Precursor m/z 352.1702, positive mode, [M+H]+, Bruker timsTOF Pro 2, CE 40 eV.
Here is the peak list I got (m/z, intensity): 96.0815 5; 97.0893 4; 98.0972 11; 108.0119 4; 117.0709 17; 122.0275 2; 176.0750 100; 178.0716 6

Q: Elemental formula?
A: C17H25N3O3S
Q: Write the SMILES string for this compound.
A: CS(=O)(=O)N1CCC(CNC(=O)NC2Cc3ccccc3C2)CC1
